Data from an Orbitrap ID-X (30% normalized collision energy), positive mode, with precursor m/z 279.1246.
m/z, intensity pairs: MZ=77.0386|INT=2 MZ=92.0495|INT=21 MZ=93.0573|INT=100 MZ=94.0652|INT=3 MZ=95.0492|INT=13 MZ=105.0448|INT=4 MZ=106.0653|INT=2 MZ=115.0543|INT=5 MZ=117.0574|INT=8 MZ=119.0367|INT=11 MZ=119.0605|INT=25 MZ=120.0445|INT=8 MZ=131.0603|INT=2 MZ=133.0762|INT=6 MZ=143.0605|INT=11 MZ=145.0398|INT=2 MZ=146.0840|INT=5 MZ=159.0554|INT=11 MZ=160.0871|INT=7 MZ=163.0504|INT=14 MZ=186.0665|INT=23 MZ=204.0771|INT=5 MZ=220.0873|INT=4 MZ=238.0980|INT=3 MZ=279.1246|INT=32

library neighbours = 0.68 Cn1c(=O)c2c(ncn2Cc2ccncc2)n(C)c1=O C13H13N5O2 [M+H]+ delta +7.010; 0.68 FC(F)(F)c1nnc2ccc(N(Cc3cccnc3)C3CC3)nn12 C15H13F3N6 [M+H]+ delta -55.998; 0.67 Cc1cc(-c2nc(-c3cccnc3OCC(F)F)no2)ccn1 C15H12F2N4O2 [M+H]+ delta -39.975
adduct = [M+H]+
formula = C16H14N4O
fragments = 186.0665 C10H8N3O+; 119.0605 C7H7N2+; 93.0573 C6H7N+
class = Organic acids and derivatives > Carboxylic acids and derivatives > Amino acids, peptides, and analogues
groups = lactam; benzene ring
smiles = CC1=NN(c2ccccc2)C(=O)C1N=Nc1ccccc1
